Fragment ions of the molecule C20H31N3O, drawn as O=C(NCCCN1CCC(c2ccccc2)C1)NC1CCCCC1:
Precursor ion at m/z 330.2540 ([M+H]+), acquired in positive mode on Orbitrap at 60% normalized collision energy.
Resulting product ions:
(44.049,65)
(73.039,49)
(101.071,100)
(113.071,89)
(160.112,41)
(183.149,76)
(188.143,41)
(231.149,68)
